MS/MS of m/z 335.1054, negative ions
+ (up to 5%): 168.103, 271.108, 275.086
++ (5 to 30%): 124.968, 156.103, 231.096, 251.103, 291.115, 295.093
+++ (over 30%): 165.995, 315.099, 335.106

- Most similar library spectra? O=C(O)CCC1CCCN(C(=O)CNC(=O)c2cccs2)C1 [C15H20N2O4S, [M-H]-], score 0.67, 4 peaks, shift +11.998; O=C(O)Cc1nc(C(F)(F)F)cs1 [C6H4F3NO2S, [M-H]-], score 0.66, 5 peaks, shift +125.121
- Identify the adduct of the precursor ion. [M-H]-
- Mass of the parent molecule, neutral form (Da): 336.1119
- Which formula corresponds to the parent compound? C14H19F3N2O2S
- Formula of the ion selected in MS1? C14H18F3N2O2S-
- What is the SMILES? Cc1nc(C(F)(F)F)c(CN2C(C)CCC(C(=O)O)C2C)s1
- Instrument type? Bruker timsTOF Pro 2
- Which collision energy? 20 eV
- Collision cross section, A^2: 176.8
